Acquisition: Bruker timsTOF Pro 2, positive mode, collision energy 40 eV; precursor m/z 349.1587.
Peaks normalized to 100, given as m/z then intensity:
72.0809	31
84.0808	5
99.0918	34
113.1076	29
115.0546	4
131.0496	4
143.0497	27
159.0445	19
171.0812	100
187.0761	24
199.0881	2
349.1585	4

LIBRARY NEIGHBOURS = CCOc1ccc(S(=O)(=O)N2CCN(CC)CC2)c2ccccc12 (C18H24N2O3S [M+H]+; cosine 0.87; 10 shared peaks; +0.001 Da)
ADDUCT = [M+H]+
FORMULA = C18H24N2O3S
SMILES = CCOc1ccc2cc(S(=O)(=O)N3CCN(CC)CC3)ccc2c1
NAME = 1-[(6-ethoxynaphthalen-2-yl)sulfonyl]-4-ethylpiperazine
